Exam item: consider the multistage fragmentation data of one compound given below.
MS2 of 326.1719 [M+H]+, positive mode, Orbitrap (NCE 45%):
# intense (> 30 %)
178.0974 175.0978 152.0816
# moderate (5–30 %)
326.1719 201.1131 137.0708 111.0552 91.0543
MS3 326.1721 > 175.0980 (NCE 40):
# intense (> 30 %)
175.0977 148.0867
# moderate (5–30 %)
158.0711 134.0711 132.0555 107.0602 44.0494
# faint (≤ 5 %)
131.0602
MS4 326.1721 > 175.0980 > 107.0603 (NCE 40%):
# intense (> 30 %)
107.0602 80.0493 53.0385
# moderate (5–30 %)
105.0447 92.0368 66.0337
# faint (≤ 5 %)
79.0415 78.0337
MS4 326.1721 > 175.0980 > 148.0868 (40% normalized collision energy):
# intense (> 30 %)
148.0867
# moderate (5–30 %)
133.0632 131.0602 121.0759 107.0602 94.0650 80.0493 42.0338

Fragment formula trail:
C16H20N7O+ -(C7H9N3O)-> C9H11N4+ -(CHN)-> C8H10N3+
What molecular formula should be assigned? C16H19N7O
Suggested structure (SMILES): COc1cc(N2CCN(c3ncnc4cc(C)[nH]c34)CC2)ncn1
